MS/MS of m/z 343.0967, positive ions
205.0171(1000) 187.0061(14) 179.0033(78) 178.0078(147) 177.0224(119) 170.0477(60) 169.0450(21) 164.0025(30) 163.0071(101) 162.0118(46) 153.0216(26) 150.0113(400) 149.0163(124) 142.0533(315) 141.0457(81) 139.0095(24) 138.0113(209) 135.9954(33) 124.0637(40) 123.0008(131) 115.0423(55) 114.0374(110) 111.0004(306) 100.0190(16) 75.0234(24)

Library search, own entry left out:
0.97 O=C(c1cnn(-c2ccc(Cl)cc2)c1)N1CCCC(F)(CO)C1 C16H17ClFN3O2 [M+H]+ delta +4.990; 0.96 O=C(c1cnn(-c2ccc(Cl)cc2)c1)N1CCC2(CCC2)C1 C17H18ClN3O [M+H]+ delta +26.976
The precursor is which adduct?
[M+H]+
Exact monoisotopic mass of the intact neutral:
342.0884
Composition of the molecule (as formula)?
C17H15ClN4O2
Major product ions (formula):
205.0171 C10H6ClN2O+, 177.0224 C9H6ClN2+, 162.0118 C9H5ClN+, 142.0533 C9H6N2+, 111.0004 C6H4Cl+
Assigned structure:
COc1ncc(C)cc1NC(=O)c1cnn(-c2cccc(Cl)c2)c1
Which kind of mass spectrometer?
Bruker timsTOF Pro 2
CE:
60 eV
CCS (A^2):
190.5
